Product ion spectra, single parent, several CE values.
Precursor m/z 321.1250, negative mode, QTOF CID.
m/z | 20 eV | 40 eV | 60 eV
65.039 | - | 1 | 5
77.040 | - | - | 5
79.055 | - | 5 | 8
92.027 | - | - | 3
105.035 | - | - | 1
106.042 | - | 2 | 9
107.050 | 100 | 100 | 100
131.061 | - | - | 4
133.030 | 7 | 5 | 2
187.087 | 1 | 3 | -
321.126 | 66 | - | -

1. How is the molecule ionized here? [M-H]-
2. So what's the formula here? C19H18N2O3
3. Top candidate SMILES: Cc1coc(-c2ccc(C)c(NC(=O)Cc3cccc(O)c3)c2)n1
4. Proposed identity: 2-(3-hydroxyphenyl)-N-[2-methyl-5-(4-methyl-1,3-oxazol-2-yl)phenyl]acetamide
